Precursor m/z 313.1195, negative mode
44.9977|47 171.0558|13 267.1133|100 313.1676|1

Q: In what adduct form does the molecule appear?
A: [M+HCOO]-
Q: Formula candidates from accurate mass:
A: C7H18FN6O2P (0.0 ppm), C16H16N2O2 (+0.4 ppm), C8H20N4O4S (+2.9 ppm); 10 CHNOPSFCl formulas within 5 ppm
Q: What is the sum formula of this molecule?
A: C16H16N2O2
Q: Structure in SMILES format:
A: O=C(NC1C=CC(CO)C1)c1cccc2cnccc12
Q: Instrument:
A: Orbitrap ID-X
Q: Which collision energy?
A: 20% (normalized)
